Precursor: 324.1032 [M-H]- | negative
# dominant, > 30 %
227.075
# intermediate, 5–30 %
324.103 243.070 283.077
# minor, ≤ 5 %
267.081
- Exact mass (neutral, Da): 325.1096
- Possible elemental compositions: C14H19N3O4S (+2.6 ppm), C13H24ClNO4S (-3.0 ppm), C12H16FN7OS (-5.0 ppm), C15H12FN7O (+5.4 ppm); 56 CHNOPSFCl formulas within 10 ppm
- Empirical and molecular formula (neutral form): C14H19N3O4S
- Main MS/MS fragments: 227.075 C11H15O3S-
- List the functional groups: methoxy, sulfonamide, benzene ring
- Structure, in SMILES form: COc1cc(C(C)C)c(S(=O)(=O)Nc2nonc2C)cc1C
- MS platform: Bruker timsTOF Pro 2
- Energy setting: 20 eV
- CCS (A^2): 175.7
